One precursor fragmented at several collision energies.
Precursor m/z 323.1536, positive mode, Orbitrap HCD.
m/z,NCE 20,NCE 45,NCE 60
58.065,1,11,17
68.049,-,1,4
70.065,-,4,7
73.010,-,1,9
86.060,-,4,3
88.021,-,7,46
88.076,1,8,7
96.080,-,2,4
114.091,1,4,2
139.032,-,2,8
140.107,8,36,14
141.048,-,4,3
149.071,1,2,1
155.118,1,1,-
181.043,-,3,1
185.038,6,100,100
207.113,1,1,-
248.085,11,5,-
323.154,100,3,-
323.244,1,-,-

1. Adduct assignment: [M+H]+
2. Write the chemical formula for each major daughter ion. 248.085 C12H14N3OS+; 140.107 C8H14NO+; 58.065 C3H8N+
3. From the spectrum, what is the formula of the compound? C15H22N4O2S
4. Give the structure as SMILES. C1CN(C)C2CN(C(=O)c3csc(NC4CC4)n3)CCC2O1
